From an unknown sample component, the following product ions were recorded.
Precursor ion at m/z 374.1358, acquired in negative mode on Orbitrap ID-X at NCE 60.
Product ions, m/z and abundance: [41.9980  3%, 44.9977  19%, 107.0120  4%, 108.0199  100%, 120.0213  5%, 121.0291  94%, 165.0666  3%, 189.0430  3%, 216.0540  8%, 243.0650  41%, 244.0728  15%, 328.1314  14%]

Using [M+HCOO]-, the arithmetic 374.1358 - 44.9982 gives 329.1376 Da for M.
Accurate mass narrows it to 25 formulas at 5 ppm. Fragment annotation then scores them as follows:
C17H19N3O4 +0.1 ppm, 100%
C10H19N9O2S -2.0 ppm, 100%
C18H20FN3S +4.3 ppm, 92%
C10H16FN9O3 +4.8 ppm, 95%
Tie-break: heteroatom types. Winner C17H19N3O4 (+0.1 ppm, RDBE 10); runner-up C10H19N9O2S needs more element kinds.
Given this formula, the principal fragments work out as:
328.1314 C17H18N3O4-, loss of formic acid from the adduct (CH2O2)
244.0728 C12H10N3O3-, loss of C6H10O3
121.0291 C7H5O2-, loss of C11H15N3O4
108.0199 C4H2N3O-, loss of C14H18O5
44.9977 CHO2-, loss of C17H19N3O4
Substructures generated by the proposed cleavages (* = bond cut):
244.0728 *n1cc(NC(=O)c2ccc(C(=O)OC)cc2)cn1
121.0291 *OC(=O)c1ccc(*)cc1
108.0199 *C(=O)Nc1cnn(*)c1
Correct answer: COC(=O)c1ccc(C(=O)Nc2cnn(C3CCOCC3)c2)cc1 with formula C17H19N3O4
